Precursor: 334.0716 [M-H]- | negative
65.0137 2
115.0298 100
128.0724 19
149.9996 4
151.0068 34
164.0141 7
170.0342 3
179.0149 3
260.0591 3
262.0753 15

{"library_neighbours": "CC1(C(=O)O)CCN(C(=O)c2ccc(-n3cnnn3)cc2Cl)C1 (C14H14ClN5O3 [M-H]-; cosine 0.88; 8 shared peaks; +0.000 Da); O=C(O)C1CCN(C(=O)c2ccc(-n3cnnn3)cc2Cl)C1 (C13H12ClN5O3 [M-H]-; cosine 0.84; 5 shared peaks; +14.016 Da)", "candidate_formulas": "C14H14ClN5O3 (+1.1 ppm), C11H18Cl2F3N3O (+2.9 ppm), C13H19FNO4PS (+9.6 ppm); 87 CHNOPSFCl formulas within 10 ppm", "formula": "C14H14ClN5O3", "smiles": "O=C(O)C1CCCN(C(=O)c2ccc(-n3cnnn3)cc2Cl)C1", "instrument": "Bruker timsTOF Pro 2", "collision_energy": "40 eV", "ccs": "178.5"}
